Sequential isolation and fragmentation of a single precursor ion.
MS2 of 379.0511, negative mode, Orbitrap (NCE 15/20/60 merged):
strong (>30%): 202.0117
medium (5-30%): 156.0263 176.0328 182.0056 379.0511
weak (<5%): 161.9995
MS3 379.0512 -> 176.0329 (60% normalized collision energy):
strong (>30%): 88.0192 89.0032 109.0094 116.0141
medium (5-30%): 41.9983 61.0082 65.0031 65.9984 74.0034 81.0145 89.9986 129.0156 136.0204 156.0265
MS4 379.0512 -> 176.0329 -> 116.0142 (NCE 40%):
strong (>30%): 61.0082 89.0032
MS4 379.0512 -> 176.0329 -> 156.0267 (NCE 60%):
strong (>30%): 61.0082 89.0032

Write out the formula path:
C15H9F6N2O3- -(C8H4F3NO2)-> C7H5F3NO- -(F3H3)-> C7H2NO-
C15H9F6N2O3- -(C8H4F3NO2)-> C7H5F3NO- -(FH)-> C7H4F2NO-
{"adduct": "[M-H]-", "formula": "C15H10F6N2O3", "smiles": "C(F)(F)(F)c1ccc(O)c(NC(=O)Nc2cc(C(F)(F)F)ccc2O)c1"}
